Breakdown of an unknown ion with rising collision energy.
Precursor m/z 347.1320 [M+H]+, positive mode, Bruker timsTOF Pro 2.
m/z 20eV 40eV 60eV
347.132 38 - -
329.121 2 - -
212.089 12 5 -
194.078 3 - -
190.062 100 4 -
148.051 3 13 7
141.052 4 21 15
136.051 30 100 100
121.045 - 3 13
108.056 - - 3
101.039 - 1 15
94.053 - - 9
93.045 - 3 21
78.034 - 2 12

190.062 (C9H8N3O2+) rules the low-energy spectrum, and 136.051 (C6H6N3O+) rules the high-energy one.
Identify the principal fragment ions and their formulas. 212.089 C11H12F2NO+; 190.062 C9H8N3O2+; 148.051 C7H6N3O+; 141.052 C8H7F2+; 136.051 C6H6N3O+; 121.045 C8H6F+; 101.039 C8H5+; 78.034 C5H4N+
Q: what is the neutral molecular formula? C17H16F2N4O2
Compound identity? N-[2-(2,6-difluorophenyl)ethyl]-3-{3-oxo-2H,3H-[1,2,4]triazolo[4,3-a]pyridin-2-yl}propanamide
Translate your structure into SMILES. O=C(CCn1nc2ccccn2c1=O)NCCc1c(F)cccc1F
